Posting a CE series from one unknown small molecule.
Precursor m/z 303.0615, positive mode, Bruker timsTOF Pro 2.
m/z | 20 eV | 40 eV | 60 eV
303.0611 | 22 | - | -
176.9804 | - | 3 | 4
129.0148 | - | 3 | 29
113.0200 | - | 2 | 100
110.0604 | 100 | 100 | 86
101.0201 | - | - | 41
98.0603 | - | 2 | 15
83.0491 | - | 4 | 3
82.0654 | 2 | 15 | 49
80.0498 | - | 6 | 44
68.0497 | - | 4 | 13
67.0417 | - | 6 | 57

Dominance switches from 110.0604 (C6H8NO+) to 113.0200 (C6H3F2+) across the collision energy range.
Question: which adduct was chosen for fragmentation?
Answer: [M+H]+
Question: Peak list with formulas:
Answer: 113.0200 C6H3F2+; 110.0604 C6H8NO+; 98.0603 C5H8NO+; 82.0654 C5H8N+; 80.0498 C5H6N+; 68.0497 C4H6N+; 67.0417 C4H5N+
Question: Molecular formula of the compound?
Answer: C12H12F2N2O3S
Question: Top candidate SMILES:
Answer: CCc1cnc(CNS(=O)(=O)c2ccc(F)cc2F)o1
Question: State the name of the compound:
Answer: N-[(5-ethyl-1,3-oxazol-2-yl)methyl]-2,4-difluorobenzene-1-sulfonamide
